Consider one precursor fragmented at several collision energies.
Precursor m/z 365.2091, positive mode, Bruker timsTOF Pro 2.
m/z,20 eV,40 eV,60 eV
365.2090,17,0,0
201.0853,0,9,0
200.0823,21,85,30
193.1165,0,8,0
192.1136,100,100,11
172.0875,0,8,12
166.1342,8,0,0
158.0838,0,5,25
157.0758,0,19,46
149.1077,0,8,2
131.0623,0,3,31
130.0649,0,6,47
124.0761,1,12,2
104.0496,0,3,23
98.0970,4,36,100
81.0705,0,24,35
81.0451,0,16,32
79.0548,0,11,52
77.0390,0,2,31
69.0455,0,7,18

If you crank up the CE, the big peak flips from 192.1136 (C10H14N3O+) to 98.0970 (C6H12N+).
Q: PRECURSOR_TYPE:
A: [M+H]+
Q: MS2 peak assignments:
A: 200.0823 C11H10N3O+; 192.1136 C10H14N3O+; 172.0875 C10H10N3+; 158.0838 C10H10N2+; 157.0758 C10H9N2+; 131.0623 C8H7N2+; 130.0649 C9H8N+; 124.0761 C7H10NO+
Q: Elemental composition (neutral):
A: C20H24N6O
Q: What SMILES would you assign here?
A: Cc1nn(-c2ccccc2)cc1NC(=O)N1CCC(Cn2cccn2)CC1
